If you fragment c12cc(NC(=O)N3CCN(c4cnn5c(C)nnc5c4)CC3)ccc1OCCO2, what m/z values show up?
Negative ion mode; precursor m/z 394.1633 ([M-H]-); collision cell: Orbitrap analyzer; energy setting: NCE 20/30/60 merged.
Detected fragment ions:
abundant (above 30% of base peak): 120.0436 [C5H4N4-] 190.1100 [C9H12N5-] 217.1209 [C10H13N6-]. less abundant (5-30%): 121.0517 [C5H5N4-] 174.0783 [C8H8N5-]. low abundance (below 5%): 243.1006 [C11H11N6O-].
